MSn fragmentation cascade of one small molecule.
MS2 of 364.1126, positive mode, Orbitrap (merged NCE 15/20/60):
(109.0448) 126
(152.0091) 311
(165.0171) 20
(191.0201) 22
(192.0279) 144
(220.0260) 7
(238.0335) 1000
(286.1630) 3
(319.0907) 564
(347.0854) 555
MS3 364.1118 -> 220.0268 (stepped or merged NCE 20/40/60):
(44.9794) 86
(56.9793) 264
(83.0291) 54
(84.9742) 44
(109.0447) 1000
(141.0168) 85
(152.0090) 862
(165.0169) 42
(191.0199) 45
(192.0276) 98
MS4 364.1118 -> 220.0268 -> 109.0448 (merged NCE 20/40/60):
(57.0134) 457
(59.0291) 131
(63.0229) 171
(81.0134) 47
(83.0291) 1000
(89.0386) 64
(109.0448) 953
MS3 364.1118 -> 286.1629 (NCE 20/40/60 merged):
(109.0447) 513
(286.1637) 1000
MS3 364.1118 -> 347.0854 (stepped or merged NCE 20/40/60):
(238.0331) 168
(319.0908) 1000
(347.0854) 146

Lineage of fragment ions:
C17H19FN3O3S+ -(H3N)-> C17H16FN2O3S+
Which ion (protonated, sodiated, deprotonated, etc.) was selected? [M+H]+
Formula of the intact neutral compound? C17H18FN3O3S
Q: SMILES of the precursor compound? CC1OCCN(C(=O)c2csc(Cc3ccccc3F)n2)C1C(N)=O
